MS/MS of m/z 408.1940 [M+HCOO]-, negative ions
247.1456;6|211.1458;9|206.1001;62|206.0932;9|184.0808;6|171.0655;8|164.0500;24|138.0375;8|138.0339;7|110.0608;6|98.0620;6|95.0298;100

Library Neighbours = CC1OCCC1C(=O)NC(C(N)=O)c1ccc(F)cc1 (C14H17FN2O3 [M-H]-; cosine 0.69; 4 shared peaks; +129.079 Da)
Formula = C19H26FN3O3
Precursor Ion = C20H27FN3O5-
Smiles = O=C(NCCN1CCOCC1)C1CCCN(C(=O)c2ccc(F)cc2)C1
Instrument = Bruker timsTOF Pro 2
Collision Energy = 60 eV
Ccs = 193.8
